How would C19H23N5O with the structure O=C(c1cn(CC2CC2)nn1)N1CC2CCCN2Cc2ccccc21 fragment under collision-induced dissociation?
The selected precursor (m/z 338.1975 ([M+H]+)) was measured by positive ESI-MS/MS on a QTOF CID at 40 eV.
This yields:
84.0818:22 96.0816:100 118.0658:20 144.0810:18 158.0609:14 161.0717:18 173.0715:17 227.1172:16
CCS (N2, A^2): 181.7
